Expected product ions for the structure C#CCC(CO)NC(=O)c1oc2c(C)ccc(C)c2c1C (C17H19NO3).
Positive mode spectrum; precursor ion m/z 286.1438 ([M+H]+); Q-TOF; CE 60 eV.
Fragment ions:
91.0545 70
115.0546 83 C9H7+
116.0626 78 C9H8+
127.0545 7 C10H7+
128.0626 22 C10H8+
129.0701 18 C10H9+
131.0860 100 C10H11+
187.0764 17 C12H11O2+
CCS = 168.4
